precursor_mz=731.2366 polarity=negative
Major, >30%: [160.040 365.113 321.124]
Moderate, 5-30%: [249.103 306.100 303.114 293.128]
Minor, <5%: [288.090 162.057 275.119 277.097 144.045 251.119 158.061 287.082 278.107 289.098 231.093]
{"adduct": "[2M-H]-", "formula": "C20H18N2O5", "groups": "carboxylic acid; amide; lactam; benzene ring", "smiles": "CC1Oc2c(cccc2C(=O)N2CCc3c(cccc3C(=O)O)C2)NC1=O", "instrument": "Bruker timsTOF Pro 2", "collision_energy": "60 eV", "ccs": "256.4"}
